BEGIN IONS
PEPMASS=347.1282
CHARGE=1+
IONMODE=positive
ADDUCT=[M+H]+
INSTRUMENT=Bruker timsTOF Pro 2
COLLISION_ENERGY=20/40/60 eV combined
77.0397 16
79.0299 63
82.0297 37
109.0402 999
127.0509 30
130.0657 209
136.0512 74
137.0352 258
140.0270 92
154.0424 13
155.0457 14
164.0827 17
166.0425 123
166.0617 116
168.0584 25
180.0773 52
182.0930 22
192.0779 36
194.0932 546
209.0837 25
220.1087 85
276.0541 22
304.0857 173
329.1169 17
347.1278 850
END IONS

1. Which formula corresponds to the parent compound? C17H19ClN4O2
2. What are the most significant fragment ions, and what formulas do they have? 304.0857 C15H15ClN3O2+; 194.0932 C9H12N3O2+; 137.0352 C6H5N2O2+; 130.0657 C9H8N+; 109.0402 C5H5N2O+
3. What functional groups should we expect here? amide; methoxy; aniline nitrogen; benzene ring; aryl chloride
4. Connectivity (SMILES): COc1cncc(C(=O)N2CCCN(c3ccccc3Cl)CC2)n1
